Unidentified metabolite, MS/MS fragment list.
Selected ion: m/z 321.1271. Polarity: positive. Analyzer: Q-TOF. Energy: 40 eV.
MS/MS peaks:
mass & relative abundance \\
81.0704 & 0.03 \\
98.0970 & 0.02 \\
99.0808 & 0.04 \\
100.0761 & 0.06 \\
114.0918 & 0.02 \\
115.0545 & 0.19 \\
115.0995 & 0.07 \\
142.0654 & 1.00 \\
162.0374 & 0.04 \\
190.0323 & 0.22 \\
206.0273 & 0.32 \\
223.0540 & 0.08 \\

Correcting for [M+H]+, the parent compound comes out at 321.1271 - 1.0073 = 320.1198 Da.
For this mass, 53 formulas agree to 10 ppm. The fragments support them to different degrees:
C14H14F2N6O +0.3 ppm, 69%
C16H20N2O3S +1.1 ppm, 100%
C9H17FN8O2S +5.9 ppm, 100%
Fragment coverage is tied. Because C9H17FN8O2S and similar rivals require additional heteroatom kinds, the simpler C16H20N2O3S is chosen (+1.1 ppm; RDBE 8).
Formulas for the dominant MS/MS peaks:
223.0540 C10H11N2O2S+, loss of C6H10O
206.0273 C10H8NO2S+, loss of C6H13NO
190.0323 C10H8NOS+, loss of C6H13NO2
142.0654 C10H8N+, loss of C6H13NO3S
115.0995 C6H13NO+, loss of C10H8NO2S
Top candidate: N-(2,2-dimethyloxolan-3-yl)-3-methylquinoline-8-sulfonamide, C16H20N2O3S, SMILES Cc1cnc2c(S(=O)(=O)NC3CCOC3(C)C)cccc2c1
Chiral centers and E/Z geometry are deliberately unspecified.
